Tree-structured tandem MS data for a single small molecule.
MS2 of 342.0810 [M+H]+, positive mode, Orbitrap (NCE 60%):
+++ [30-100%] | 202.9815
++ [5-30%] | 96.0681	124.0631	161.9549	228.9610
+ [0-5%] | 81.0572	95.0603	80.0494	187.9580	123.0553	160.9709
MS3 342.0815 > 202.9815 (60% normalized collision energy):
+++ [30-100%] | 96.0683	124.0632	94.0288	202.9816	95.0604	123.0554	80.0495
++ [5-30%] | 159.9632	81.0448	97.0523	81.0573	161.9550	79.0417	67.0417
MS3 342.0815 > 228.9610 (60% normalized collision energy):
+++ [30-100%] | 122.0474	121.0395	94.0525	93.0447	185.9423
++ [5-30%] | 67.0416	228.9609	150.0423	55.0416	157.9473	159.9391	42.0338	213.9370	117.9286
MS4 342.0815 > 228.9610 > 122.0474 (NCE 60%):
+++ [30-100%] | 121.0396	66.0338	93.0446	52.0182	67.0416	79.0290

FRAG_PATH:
C14H21BrN3O2+ -(C8H13NO)-> C6H8BrN2O+
C14H21BrN3O2+ -(C7H15N)-> C7H6BrN2O2+ -(CBrO)-> C6H6N2O+
1. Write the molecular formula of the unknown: C14H20BrN3O2
2. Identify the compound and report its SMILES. C(NC(=O)Nc1cc(=O)n(C)cc1Br)C1(C(C)C)CC1
